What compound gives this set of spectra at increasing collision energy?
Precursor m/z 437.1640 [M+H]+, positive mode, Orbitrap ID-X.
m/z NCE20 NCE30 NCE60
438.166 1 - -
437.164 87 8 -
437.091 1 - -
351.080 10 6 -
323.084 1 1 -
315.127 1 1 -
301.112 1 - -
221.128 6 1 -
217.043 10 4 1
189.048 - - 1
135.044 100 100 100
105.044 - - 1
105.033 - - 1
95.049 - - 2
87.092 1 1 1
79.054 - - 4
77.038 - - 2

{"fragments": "135.044 C8H7O2+", "formula": "C23H24N4O3S", "smiles": "O=C(Cc1csc(Nc2ccccc2)n1)N1CCN(Cc2ccc3c(c2)OCO3)CC1"}
